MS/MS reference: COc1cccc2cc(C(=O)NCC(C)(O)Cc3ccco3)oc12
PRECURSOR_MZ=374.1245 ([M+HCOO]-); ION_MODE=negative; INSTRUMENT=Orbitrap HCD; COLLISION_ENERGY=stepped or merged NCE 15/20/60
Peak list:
> 30 % | 44.9976, 246.0760 [C13H12NO4-], 328.1178 [C18H18NO5-]
5–30 % | 41.9980 [CNO-], 70.0292 [C3H4NO-], 98.0240 [C4H4NO2-], 132.0209 [C8H4O2-], 147.0442 [C9H7O2-]
